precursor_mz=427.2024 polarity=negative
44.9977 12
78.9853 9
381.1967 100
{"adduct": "[M+HCOO]-", "candidate_formulas": "C16H24F2N8O (+0.2 ppm), C18H30N4O3S (+0.9 ppm), C20H31ClF4 (-2.2 ppm), C16H35N2O4PS (-3.4 ppm), C17H34O7S (+4.4 ppm); 29 CHNOPSFCl formulas within 5 ppm", "formula": "C18H30N4O3S", "smiles": "Cn1cc(NC(=O)N2CCCC(CS(C)(=O)=O)C2)c(C2CCCCC2)n1", "instrument": "Orbitrap ID-X", "collision_energy": "NCE 20"}
